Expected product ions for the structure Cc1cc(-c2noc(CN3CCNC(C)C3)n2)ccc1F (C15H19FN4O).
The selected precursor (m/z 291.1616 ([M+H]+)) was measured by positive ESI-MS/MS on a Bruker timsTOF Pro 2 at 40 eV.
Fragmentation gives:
mz 70.066 intensity 28 (C4H8N+), mz 72.080 intensity 4 (C4H10N+), mz 79.052 intensity 2, mz 80.050 intensity 2 (C5H6N+), mz 82.064 intensity 12 (C5H8N+), mz 84.081 intensity 8 (C5H10N+), mz 85.064 intensity 3, mz 96.080 intensity 5 (C6H10N+), mz 98.084 intensity 58 (C5H10N2+), mz 99.081 intensity 3, mz 113.108 intensity 100 (C6H13N2+), mz 114.092 intensity 55, mz 126.091 intensity 14, mz 153.103 intensity 2, mz 166.097 intensity 3 (C8H12N3O+)
Collision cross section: 170.8
